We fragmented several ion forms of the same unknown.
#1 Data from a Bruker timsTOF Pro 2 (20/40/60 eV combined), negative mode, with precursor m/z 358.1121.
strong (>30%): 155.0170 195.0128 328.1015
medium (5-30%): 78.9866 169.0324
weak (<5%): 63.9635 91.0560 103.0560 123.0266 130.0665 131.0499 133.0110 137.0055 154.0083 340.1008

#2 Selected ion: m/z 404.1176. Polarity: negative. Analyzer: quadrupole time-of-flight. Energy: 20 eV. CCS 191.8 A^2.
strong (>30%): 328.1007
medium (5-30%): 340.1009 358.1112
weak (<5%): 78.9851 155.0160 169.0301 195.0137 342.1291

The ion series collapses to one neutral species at 359.1194 from 358.1121 as [M-H]-; 359.1194 from 404.1176 as [M+HCOO]-.
{"formula": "C19H21NO4S", "fragments": "from the [M+HCOO]- precursor, 358.1112 C19H20NO4S-, 340.1009 C19H18NO3S-, 328.1007 C18H18NO3S-, 195.0137 C9H7O3S-, 78.9851 CH3O2S-", "name": "1-[1-(hydroxymethyl)-1,2,3,4-tetrahydroisoquinolin-2-yl]-2-(2-methanesulfonylphenyl)ethan-1-one", "smiles": "CS(=O)(=O)c1ccccc1CC(=O)N1CCc2ccccc2C1CO"}
